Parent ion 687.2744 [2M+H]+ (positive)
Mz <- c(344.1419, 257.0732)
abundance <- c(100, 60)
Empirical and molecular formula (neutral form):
C18H18FN3O3
Instrument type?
Bruker timsTOF Pro 2
Energy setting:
40 eV
Collision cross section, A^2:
252.0
